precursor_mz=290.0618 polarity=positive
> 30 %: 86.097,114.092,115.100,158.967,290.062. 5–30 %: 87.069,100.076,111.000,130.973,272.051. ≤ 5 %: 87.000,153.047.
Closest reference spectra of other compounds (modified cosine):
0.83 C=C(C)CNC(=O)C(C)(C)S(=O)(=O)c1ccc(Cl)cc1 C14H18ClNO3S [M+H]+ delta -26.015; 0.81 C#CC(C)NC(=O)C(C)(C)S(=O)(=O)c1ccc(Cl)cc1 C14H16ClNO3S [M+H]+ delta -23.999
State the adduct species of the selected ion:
[M+H]+
State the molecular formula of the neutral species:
C12H16ClNO3S
Precursor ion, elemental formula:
C12H17ClNO3S+
What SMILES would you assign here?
CCNC(=O)C(C)(C)S(=O)(=O)c1ccc(Cl)cc1
Instrument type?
Bruker timsTOF Pro 2
Energy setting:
20/40/60 eV combined
Collision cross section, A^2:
159.0
